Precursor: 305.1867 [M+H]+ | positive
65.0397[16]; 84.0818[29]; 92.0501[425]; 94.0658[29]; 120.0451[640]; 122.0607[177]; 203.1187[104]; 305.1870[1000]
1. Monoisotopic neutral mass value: 304.1787
2. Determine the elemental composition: C17H24N2O3
3. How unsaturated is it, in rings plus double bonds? 7
4. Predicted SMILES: Cc1ncccc1C(=O)N1CCC(OCC2CCOC2)CC1
5. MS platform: Bruker timsTOF Pro 2
6. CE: stepped 20/40/60 eV
7. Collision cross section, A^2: 173.5
